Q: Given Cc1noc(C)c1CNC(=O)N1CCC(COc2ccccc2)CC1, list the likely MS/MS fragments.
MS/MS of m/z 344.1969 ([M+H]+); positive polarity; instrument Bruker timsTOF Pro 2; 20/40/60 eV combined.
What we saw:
MZ:344.198; intensity:17; label:C19H26N3O3+ / MZ:247.145; intensity:30; label:C14H19N2O2+ / MZ:218.118; intensity:100; label:C13H16NO2+ / MZ:192.139; intensity:11; label:C12H18NO+ / MZ:153.067; intensity:17; label:C7H9N2O2+ / MZ:133.066; intensity:7; label:C9H9O+ / MZ:124.077; intensity:6; label:C7H10NO+ / MZ:110.061; intensity:8; label:C6H8NO+ / MZ:107.050; intensity:23; label:C7H7O+ / MZ:98.097; intensity:17; label:C6H12N+ / MZ:98.061; intensity:12; label:C5H8NO+ / MZ:96.082; intensity:6; label:C6H10N+ / MZ:81.070; intensity:8; label:C6H9+ / MZ:79.054; intensity:9; label:C6H7+ / MZ:77.039; intensity:13; label:C6H5+ / MZ:68.050; intensity:6; label:C4H6N+
Ion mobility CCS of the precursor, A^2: 173.5
